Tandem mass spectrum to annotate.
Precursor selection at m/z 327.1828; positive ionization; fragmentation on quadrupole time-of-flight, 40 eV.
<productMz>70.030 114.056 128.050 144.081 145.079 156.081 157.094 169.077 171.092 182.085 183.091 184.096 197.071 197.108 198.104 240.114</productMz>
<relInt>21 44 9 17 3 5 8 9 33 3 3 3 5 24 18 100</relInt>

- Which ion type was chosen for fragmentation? [M+H]+
- What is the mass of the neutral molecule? 326.1743
- Elemental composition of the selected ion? C18H23N4O2+
- In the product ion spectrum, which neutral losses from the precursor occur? C4H9NO (morpholine) to 240.114
- State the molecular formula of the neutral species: C18H22N4O2
- Ring/double-bond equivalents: 10
- Compound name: 2-[4-(morpholine-4-carbonyl)piperazin-1-yl]quinoline
- Annotated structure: O=C(N1CCOCC1)N1CCN(c2ccc3ccccc3n2)CC1
